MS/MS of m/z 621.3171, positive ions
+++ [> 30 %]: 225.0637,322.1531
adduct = [2M+Na]+
neutral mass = 299.1634
formula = C17H21N3O2
groups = lactam, urea, benzene ring
smiles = C1(=O)C(NC(=O)N(CC=C)CC=C)CCN1c1ccccc1
instrument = Bruker timsTOF Pro 2
collision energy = 60 eV
ccs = 244.6
